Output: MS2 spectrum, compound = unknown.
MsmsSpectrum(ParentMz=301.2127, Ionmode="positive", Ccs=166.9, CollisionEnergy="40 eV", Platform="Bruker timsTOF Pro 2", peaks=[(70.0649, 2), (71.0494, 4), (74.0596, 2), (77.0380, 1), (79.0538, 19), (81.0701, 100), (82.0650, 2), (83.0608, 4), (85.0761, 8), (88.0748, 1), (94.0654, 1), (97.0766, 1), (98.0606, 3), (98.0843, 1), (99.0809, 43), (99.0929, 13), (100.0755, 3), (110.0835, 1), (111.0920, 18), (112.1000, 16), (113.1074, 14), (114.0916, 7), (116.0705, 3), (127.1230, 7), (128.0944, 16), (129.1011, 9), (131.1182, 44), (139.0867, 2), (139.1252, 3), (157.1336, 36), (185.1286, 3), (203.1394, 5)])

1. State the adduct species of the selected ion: [M+H]+
2. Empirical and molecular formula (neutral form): C15H28N2O4
3. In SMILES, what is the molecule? CC(OCC1CCCCO1)C(=O)N1CCNC(CCO)C1
